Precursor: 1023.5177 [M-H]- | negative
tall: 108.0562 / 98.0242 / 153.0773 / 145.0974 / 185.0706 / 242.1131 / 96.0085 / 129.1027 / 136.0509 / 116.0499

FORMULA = C50H68N14O10
FRAGMENTS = 116.0499 C8H6N-
CLASS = Amino acids, peptides, and analogues
GROUPS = carboxylic acid, amide, lactam, guanidine, benzene ring, indole, imidazole
NAME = Bremelanotide
SMILES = CCCCC(NC(C)=O)C(=O)NC1CC(=O)NCCCCC(C(=O)O)NC(=O)C(Cc2c[nH]c3ccccc23)NC(=O)C(CCCN=C(N)N)NC(=O)C(Cc2ccccc2)NC(=O)C(Cc2cnc[nH]2)NC1=O
INSTRUMENT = Orbitrap ID-X
COLLISION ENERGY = NCE 60%
